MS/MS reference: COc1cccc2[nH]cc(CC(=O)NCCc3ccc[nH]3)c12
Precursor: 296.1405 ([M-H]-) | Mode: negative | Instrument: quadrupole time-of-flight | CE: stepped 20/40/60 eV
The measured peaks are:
Mass,RelativeIntensity,label
109.0776,11,C6H9N2-
144.0461,31,C9H6NO-
145.0533,100,C9H7NO-
160.0772,4,C10H10NO-
171.0329,2,C10H5NO2-
186.0545,3,C11H8NO2-
281.1170,65,C16H15N3O2-
296.1404,86,C17H18N3O2-
